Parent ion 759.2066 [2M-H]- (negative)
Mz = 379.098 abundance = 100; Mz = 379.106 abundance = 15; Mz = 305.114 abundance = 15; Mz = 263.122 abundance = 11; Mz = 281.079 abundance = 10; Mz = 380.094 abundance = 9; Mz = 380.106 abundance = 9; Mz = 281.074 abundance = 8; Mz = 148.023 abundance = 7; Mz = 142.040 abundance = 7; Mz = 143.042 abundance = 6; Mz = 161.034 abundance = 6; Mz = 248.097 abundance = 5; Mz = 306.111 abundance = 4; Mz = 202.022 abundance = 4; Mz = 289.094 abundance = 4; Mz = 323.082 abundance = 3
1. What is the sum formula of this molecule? C18H16N6O2S
2. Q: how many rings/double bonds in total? 14
3. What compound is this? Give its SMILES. COc1ccc(CNC(=O)CSc2nc3ccccc3c3nnnn23)cc1
4. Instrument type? Bruker timsTOF Pro 2
5. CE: 20/40/60 eV combined
